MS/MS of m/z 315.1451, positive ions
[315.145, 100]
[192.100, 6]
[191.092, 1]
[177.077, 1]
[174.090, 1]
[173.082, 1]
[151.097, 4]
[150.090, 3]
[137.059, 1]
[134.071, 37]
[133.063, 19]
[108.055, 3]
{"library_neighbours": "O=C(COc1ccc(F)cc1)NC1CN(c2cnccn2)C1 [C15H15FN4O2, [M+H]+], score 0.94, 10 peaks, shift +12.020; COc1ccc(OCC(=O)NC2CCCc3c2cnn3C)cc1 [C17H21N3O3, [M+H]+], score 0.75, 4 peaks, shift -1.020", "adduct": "[M+H]+", "neutral_mass": "314.1379", "formula": "C16H18N4O3", "fragments": "192.100 C9H12N4O+; 134.071 C7H8N3+; 133.063 C7H7N3+", "smiles": "n1ccncc1N1CC(NC(=O)COc2ccccc2OC)C1", "instrument": "Orbitrap ID-X", "collision_energy": "NCE 20%"}
